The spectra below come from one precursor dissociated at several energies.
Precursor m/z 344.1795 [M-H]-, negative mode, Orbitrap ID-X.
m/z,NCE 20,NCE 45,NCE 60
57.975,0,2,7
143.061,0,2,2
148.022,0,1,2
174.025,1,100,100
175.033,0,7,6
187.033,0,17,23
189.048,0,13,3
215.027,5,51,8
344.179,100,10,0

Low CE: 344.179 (C19H26N3OS-) most intense. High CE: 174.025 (C9H6N2S-) most intense.
Question: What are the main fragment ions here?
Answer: 215.027 C11H7N2OS-, 189.048 C10H9N2S-, 187.033 C10H7N2S-, 174.025 C9H6N2S-
Question: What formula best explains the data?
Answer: C19H27N3OS
Question: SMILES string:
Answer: CC(C)(C)CC(C)(C)NC(=O)CSc1ncc(-c2ccccc2)[nH]1
